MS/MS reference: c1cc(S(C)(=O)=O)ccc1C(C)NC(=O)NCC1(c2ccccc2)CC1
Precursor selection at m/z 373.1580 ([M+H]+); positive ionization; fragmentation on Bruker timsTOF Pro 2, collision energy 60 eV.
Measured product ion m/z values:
> 91.0546[1.00] C7H7+
> 103.0541[0.21] C8H7+
> 106.0656[0.21]
> 116.0628[0.15] C9H8+
> 119.0736[0.27] C8H9N+
> 121.0652[0.25]
> 131.0860[0.25] C10H11+
> 148.1127[0.15] C10H14N+
CCS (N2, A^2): 192.9
